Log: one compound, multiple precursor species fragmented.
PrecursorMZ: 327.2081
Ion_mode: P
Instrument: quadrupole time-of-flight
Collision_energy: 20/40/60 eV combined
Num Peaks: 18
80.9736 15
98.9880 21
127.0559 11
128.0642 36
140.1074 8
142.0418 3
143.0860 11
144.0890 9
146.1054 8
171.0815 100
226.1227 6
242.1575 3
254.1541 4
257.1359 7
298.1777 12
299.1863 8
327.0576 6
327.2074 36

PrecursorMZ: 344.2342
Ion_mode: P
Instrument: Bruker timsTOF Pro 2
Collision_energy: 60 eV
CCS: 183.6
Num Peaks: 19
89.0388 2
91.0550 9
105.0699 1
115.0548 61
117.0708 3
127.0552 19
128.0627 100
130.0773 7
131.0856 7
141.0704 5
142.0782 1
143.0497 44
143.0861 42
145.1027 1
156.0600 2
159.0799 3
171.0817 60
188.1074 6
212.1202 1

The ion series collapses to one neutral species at 343.2274 from 327.2081 as [M+H-NH3]+; 343.2269 from 344.2342 as [M+H]+.
Formula	C20H29N3O2
Fragments	from the [M+H-NH3]+ precursor, 171.0815 C12H11O+; 144.0890 C6H12N2O2+; 143.0860 C11H11+; 128.0642 C10H8+; 127.0559 C10H7+
Smiles	CC1(C)CN(C(=O)c2ccc3c(c2)C(CN)CCC3)CC2(CNC2)O1
